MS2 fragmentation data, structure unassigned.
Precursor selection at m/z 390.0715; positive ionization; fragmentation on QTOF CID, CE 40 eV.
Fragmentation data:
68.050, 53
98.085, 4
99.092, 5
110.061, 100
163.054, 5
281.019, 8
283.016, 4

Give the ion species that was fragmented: [M+H]+
Composition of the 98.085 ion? C5H10N2+
Formula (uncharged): C15H20ClN3O3S2
Rings/DBs: 7
Structure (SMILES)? Cc1noc(C)c1CN1CCCN(S(=O)(=O)c2ccc(Cl)s2)CC1
